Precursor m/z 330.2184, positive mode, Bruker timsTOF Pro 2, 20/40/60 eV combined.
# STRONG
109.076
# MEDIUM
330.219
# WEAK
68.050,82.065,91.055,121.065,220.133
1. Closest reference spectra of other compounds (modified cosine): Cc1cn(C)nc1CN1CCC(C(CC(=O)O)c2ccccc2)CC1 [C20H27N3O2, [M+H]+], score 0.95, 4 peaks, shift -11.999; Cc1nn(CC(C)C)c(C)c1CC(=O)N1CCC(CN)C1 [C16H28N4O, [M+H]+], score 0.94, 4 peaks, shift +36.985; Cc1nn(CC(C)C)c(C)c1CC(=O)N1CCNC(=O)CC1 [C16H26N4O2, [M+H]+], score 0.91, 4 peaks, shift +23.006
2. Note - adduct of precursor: [M+H]+
3. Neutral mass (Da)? 329.2103
4. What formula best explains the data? C19H27N3O2
5. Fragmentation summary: 109.076 C6H9N2+, 68.050 C4H6N+
6. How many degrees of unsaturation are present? 8
7. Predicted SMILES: COc1ccccc1COC1CCN(Cc2cn(C)nc2C)CC1
